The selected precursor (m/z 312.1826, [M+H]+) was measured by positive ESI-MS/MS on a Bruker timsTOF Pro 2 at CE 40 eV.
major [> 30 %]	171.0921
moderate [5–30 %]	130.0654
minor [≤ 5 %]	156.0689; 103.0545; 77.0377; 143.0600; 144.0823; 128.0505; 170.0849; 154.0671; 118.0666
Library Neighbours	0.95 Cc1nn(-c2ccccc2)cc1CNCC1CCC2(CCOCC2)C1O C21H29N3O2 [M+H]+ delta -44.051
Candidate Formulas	C17H21N5O (+2.3 ppm), C13H29NO5S (-4.2 ppm), C12H27FN3O3P (-6.7 ppm), C13H27ClFN3O2 (-7.3 ppm); 21 CHNOPSFCl formulas within 10 ppm
Formula	C17H21N5O
Fragments	171.0921 C11H11N2+, 156.0689 C10H8N2+
Smiles	n1c(C)c(CNc2nnc(C(C)(C)C)o2)cn1-c1ccccc1
